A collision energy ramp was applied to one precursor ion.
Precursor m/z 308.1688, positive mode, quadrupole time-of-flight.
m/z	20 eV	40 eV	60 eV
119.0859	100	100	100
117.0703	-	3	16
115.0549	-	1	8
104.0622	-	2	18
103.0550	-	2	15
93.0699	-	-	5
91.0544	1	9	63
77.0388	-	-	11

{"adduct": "[M+H]+", "fragments": "119.0859 C9H11+, 117.0703 C9H9+, 104.0622 C8H8+, 103.0550 C8H7+, 91.0544 C7H7+, 77.0388 C6H5+", "formula": "C17H25NO2S", "name": "N-cyclopentyl-2-[(2,5-dimethylphenyl)methanesulfinyl]propanamide", "smiles": "Cc1ccc(C)c(CS(=O)C(C)C(=O)NC2CCCC2)c1"}
